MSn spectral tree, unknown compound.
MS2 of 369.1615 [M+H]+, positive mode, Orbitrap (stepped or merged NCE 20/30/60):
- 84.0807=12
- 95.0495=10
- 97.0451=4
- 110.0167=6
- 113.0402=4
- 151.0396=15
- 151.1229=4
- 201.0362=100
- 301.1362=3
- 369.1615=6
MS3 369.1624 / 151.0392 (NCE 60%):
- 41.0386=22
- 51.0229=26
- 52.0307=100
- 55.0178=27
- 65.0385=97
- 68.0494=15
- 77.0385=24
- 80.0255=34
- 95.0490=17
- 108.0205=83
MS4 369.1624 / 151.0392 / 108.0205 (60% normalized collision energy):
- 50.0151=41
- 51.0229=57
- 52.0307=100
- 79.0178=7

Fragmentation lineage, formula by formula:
C18H23F2N2O4+, minus C10H16F2N2O gives C8H7O3+, minus C2H3O gives C6H4O2+
Molecular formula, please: C18H22F2N2O4
Enter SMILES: COc1ccc(C(=O)N2CCC(NC(=O)C3CC3)CC2)cc1OC(F)F
